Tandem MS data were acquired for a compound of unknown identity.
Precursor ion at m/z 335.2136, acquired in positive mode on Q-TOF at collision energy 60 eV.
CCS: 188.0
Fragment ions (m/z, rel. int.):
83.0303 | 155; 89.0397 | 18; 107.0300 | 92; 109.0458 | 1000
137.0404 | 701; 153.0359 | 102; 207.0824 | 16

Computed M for [M+H]+: 335.2136 - 1.0073 = 334.2063
Accurate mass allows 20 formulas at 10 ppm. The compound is C19H27FN2O2 (+2.0 ppm, 7 rings plus double bonds).
Consistent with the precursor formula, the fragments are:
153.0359 C8H6FO2+, loss of C11H22N2
137.0404 C8H6FO+, loss of C11H22N2O
109.0458 C7H6F+, loss of C12H22N2O2; fluorobenzyl
107.0300 C7H4F+, loss of C12H24N2O2
Structural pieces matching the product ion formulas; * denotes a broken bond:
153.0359 *OCc1cc(C(*)=O)ccc1F
109.0458 *Cc1cc(*)ccc1F
107.0300 *Cc1cc(*)ccc1F
What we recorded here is [(1-{3-[(cyclopropylmethoxy)methyl]-4-fluorobenzoyl}piperidin-3-yl)methyl](methyl)amine, with formula C19H27FN2O2 and SMILES N(C)CC1CCCN(C(=O)c2ccc(F)c(COCC3CC3)c2)C1.
